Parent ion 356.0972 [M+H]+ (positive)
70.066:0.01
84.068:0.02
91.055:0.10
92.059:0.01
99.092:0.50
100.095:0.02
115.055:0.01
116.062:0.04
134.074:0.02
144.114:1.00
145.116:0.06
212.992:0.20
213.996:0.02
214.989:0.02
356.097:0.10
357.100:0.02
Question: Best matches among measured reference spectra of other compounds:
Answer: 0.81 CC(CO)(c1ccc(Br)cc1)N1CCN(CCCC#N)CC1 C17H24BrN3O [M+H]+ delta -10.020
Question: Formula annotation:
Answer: C15H22BrN3O2
Question: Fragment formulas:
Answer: 212.992 C9H10BrO+; 144.114 C6H14N3O+; 99.092 C5H11N2+
Question: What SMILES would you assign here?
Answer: c1cc(C(C)(CO)N2CCN(CC(N)=O)CC2)ccc1Br
Question: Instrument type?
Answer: Bruker timsTOF Pro 2
Question: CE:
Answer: stepped 20/40/60 eV
Question: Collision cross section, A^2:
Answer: 174.2
